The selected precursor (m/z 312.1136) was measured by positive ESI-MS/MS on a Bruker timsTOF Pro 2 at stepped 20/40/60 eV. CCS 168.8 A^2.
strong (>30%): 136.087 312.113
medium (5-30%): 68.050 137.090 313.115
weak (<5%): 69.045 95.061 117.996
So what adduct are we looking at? [M+H]+. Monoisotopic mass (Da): 311.1052. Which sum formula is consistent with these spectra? C12H17N5O3S. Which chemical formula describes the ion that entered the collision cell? C12H18N5O3S+. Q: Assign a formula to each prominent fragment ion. 136.087 C7H10N3+; 68.050 C4H6N+. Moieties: sulfonamide. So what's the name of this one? 3,5-dimethyl-N-{2-methyl-5H,6H,7H,8H-[1,2,4]triazolo[1,5-a]pyridin-8-yl}-1,2-oxazole-4-sulfonamide. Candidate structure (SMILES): Cc1nc2n(n1)CCCC2NS(=O)(=O)c1c(C)noc1C.
